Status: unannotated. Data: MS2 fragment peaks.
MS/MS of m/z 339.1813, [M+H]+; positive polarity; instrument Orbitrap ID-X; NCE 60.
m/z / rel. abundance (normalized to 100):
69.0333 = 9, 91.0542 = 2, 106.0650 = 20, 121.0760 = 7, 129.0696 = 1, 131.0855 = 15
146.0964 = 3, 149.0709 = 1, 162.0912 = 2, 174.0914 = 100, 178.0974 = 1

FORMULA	C19H22N4O2
NAME	N-{[4-(2-oxopyrrolidin-1-yl)phenyl]methyl}-5H,6H,7H,8H-imidazo[1,5-a]pyridine-7-carboxamide
SMILES	O=C(NCc1ccc(N2CCCC2=O)cc1)C1CCn2cncc2C1
